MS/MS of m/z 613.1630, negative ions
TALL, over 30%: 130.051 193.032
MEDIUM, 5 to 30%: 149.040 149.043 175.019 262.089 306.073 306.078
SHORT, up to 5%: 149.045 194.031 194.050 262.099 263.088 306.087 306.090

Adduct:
[2M-H]-
Provide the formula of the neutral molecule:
C15H14FNO5
Anyone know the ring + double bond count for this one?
9
Enter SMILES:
O=C(O)C1COCCN1C(=O)Cc1coc2cc(F)ccc12
Which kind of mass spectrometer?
Bruker timsTOF Pro 2
CE:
40 eV
CCS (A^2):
233.0
